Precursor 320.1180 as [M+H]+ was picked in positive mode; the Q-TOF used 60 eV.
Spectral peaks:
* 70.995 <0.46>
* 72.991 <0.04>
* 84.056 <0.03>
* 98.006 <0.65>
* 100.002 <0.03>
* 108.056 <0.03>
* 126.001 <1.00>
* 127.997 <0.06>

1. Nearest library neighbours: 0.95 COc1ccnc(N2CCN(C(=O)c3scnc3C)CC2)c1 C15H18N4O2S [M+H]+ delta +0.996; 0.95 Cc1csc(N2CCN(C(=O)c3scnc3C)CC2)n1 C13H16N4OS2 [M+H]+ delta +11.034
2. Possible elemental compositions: C9H20F2N3O5P (-0.4 ppm), C10H20ClF2N3O4 (-1.0 ppm), C14H17N5O2S (+1.3 ppm), C11H21ClF3N3S (+3.3 ppm), C10H23ClFN3O3S (-8.0 ppm); 52 CHNOPSFCl formulas within 10 ppm
3. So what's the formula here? C14H17N5O2S
4. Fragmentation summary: 126.001 C5H4NOS+; 98.006 C4H4NS+
5. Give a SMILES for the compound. O=C(c1scnc1C)N1CCC(n2ccc(NC(C)=O)n2)C1
